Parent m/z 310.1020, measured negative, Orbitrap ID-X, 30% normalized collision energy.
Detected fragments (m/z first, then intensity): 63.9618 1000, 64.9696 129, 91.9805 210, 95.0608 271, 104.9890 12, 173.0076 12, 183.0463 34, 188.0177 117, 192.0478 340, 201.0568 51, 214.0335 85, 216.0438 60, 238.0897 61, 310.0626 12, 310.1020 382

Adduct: [M-H]-
Formula: C14H18FN3O2S
Fragments: 95.0608 C5H7N2-; 91.9805 CH2NO2S-; 63.9618 O2S-
Smiles: Cc1cc(C)n(CCNS(=O)(=O)Cc2cccc(F)c2)n1
